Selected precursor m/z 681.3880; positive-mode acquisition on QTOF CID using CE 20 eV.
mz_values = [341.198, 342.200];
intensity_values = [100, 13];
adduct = [2M+H]+
formula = C19H24N4O2
fragments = 341.198 C19H25N4O2+
